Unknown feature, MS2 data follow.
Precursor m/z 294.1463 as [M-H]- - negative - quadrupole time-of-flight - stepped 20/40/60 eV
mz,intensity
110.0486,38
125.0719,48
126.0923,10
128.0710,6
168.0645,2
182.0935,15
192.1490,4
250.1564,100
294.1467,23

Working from [M-H]-: M = 294.1463 + 1.0073 = 295.1536 Da.
Candidate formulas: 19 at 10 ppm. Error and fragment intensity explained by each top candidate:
C14H21N3O4 +1.3 ppm, 99%
C11H22FN3O5 -2.6 ppm, 91%
C9H22ClN7O2 +4.2 ppm, 91%
C12H26NO5P -4.3 ppm, 59%
C8H22N7O3P +4.8 ppm, 99%
Tie-break: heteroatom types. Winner C14H21N3O4 (+1.3 ppm, RDBE 6); runner-up C8H22N7O3P needs more element kinds.
Major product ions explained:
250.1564 C13H20N3O2-, loss of carbon dioxide (CO2)
192.1490 C11H18N3-, loss of C3H2O4
182.0935 C8H12N3O2-, loss of C6H8O2
128.0710 C6H10NO2-, loss of C8H10N2O2
126.0923 C7H12NO-, loss of C7H8N2O3
125.0719 C6H9N2O-, loss of C8H11NO3
110.0486 C5H6N2O-, loss of C9H14NO3
Fragment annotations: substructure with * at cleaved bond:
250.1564 *CC1CCCN1C(=O)COc1c(C)nn(C)c1C
182.0935 *N(*)C(=O)COc1c(C)nn(C)c1C
128.0710 *N1CCCC1CC(=O)O
126.0923 *CC(=O)N1CCCC1C*
Thus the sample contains 2-(1-{2-[(1,3,5-trimethyl-1H-pyrazol-4-yl)oxy]acetyl}pyrrolidin-2-yl)acetic acid (C14H21N3O4), drawn as Cc1nn(C)c(C)c1OCC(=O)N1CCCC1CC(=O)O.
